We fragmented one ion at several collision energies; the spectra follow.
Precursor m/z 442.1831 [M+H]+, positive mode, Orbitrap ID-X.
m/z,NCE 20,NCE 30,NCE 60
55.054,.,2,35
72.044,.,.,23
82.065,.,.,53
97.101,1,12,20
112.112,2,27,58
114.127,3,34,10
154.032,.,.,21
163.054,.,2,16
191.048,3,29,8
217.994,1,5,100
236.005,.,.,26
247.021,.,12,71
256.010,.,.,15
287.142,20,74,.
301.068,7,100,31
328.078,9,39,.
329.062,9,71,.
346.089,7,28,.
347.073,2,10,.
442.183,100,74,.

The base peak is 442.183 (C20H32N3O4S2+) when the collision energy is low and 217.994 (C7H8NO3S2+) when it is high.
- Peak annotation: 346.089 C13H20N3O4S2+, 329.062 C13H17N2O4S2+, 328.078 C13H18N3O3S2+, 301.068 C12H17N2O3S2+, 287.142 C13H23N2O3S+, 256.010 C10H10NO3S2+, 247.021 C8H11N2O3S2+, 217.994 C7H8NO3S2+
- Elemental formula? C20H31N3O4S2
- What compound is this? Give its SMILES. CC1CCC(NC(=O)C2CCN(S(=O)(=O)c3cc(C(=O)N(C)C)cs3)CC2)CC1
- Name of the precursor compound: 1-{[4-(DIMETHYLCARBAMOYL)THIOPHEN-2-YL]SULFONYL}-N-(4-METHYLCYCLOHEXYL)PIPERIDINE-4-CARBOXAMIDE
